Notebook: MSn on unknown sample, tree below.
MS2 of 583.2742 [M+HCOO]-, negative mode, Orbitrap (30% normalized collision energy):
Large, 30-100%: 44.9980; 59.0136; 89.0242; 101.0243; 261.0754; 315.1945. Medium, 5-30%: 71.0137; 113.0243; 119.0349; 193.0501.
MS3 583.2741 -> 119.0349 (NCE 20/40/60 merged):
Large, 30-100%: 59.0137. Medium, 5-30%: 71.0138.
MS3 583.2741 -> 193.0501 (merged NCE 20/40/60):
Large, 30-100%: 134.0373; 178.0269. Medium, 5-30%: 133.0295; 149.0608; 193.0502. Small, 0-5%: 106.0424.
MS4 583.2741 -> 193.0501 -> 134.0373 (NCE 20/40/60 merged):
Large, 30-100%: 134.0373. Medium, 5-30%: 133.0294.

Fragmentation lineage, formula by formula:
C29H43O12- -(C25H36O8)-> C4H7O4-
- Molecular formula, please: C28H42O10
- Annotation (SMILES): CC(=O)OC12CC(C)C(O)C1C=C(COC1OC(CO)C(O)C(O)C1O)CCC1C(C=C(C)C2=O)C1(C)C
